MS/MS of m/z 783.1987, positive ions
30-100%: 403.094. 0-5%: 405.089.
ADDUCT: [2M+Na]+
FORMULA: C17H20N2O6S
RDBE: 9
INSTRUMENT: Bruker timsTOF Pro 2
COLLISION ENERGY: 40 eV
CCS: 258.8
